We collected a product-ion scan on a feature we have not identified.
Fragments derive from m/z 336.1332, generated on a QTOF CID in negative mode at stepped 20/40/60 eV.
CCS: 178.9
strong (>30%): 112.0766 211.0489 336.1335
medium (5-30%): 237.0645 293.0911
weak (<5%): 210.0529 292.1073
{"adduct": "[M-H]-", "neutral_mass": "337.1402", "formula": "C17H18F3N3O", "smiles": "CNC(=O)C1(C)CCN(c2ccnc3cc(C(F)(F)F)ccc23)C1"}
